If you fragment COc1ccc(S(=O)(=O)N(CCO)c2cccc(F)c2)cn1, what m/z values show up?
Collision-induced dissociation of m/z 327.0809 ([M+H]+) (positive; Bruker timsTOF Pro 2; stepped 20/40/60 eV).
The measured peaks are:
77.0270;6
80.0506;5
94.0299;4
96.0375;3
97.0457;2
108.0451;3
109.0529;93
124.0565;63
138.0723;2
155.0749;15
174.0227;7
327.0814;100
